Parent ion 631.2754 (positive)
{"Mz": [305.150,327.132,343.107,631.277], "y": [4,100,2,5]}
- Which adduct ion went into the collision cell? [2M+Na]+
- Give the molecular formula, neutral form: C16H20N2O4
- Which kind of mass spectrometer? Bruker timsTOF Pro 2
- CE: 20 eV
- Collision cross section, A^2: 229.8
